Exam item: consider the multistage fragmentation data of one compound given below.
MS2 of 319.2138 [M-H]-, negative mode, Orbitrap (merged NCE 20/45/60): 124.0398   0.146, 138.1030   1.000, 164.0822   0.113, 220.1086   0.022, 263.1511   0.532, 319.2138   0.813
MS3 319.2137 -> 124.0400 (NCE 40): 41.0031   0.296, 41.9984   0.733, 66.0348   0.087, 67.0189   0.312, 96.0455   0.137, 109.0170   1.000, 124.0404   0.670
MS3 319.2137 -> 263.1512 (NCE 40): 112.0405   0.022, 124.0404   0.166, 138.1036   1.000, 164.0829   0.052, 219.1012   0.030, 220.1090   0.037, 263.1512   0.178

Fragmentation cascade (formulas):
C17H27N4O2- -(C11H21N3)-> C6H6NO2-
C17H27N4O2- -(C4H8)-> C13H19N4O2-
Chemical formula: C17H28N4O2. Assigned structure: CN1CC(C(=O)Nc2cc(C(C)(C)C)nn2C(C)(C)C)CC1=O.
